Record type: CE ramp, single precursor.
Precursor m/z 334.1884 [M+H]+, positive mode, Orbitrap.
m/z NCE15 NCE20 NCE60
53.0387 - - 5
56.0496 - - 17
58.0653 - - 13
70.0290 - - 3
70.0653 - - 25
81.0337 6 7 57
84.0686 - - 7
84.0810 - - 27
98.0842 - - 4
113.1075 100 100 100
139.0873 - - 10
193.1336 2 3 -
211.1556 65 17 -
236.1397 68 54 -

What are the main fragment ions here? 236.1397 C12H18N3O2+; 211.1556 C10H19N4O+; 139.0873 C7H11N2O+; 113.1075 C6H13N2+; 84.0810 C5H10N+; 81.0337 C5H5O+; 70.0653 C4H8N+; 58.0653 C3H8N+. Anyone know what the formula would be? C16H23N5O3. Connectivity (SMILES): CCc1noc(C(C)N2CCN(C(=O)NCc3ccco3)CC2)n1.
